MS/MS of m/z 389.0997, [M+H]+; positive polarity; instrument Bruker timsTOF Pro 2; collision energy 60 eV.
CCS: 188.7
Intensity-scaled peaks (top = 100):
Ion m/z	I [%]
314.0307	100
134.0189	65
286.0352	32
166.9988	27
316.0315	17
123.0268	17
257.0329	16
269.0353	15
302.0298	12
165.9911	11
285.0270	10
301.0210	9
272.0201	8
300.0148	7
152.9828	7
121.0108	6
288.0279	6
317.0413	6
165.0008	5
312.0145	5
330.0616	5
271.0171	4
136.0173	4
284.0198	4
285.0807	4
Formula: C19H20N2O3S2
Smiles: COc1ccc(-c2nc(-c3ccc(CCNC(C)=O)s3)cs2)cc1OC
